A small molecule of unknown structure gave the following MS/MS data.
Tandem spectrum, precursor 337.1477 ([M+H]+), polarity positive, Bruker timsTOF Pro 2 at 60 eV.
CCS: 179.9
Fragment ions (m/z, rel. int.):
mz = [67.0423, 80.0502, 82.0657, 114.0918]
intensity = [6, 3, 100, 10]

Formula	C16H18F2N4O2
Smiles	COC1CC(C(=O)Nc2cc(-c3cccc(F)c3F)n[nH]2)N(C)C1
